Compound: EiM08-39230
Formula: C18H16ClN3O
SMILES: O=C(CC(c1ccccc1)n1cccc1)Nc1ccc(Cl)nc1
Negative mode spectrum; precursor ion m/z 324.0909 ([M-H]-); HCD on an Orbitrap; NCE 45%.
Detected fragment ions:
s, >30%: 66.034 [C4H4N-] / 127.006
m, 5-30%: 257.048 [C14H10ClN2O-]
w, <5%: 41.003 [C2HO-] / 151.006 / 324.090 [C18H15ClN3O-]
